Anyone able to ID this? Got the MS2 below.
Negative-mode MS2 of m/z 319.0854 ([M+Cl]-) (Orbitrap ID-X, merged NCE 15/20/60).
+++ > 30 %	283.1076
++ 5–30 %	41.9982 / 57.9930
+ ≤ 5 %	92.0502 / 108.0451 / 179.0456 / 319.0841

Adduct [M+Cl]- -> M = 319.0854 - 34.9694 = 284.1160 Da
For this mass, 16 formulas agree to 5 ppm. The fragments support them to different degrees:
C16H16N2O3 -0.3 ppm, 100%
C7H18FN6O3P -0.7 ppm, 98%
C10H17N6O2P +3.3 ppm, 100%
C11H16F4N2O2 +4.3 ppm, 98%
Coverage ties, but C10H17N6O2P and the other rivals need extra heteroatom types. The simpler C16H16N2O3 is right (-0.3 ppm; RDBE 10).
Major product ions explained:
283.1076 C16H15N2O3-, loss of hydrogen chloride (ClH)
57.9930 CNO2-, loss of C15H16ClNO
41.9982 CNO-, loss of C15H16ClNO2; cyanate
For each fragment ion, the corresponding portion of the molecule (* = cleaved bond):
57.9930 *C(=O)NO
Structure: O=C(NO)c1cccc(C(=O)NCCc2ccccc2)c1 (C16H16N2O3).
Molecule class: Benzenoids > Benzene and substituted derivatives > Benzoic acids and derivatives
